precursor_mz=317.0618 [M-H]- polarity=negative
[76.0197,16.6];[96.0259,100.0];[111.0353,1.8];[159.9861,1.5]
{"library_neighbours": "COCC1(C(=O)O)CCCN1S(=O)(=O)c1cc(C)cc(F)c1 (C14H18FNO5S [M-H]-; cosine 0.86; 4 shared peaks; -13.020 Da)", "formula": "C12H15FN2O5S", "fragments": "96.0259 C5H3FN-, 76.0197 C5H2N-", "smiles": "O(C)CC1(C(=O)O)CCCN1S(=O)(=O)c1cncc(F)c1", "instrument": "Bruker timsTOF Pro 2", "collision_energy": "60 eV", "ccs": "162.3"}
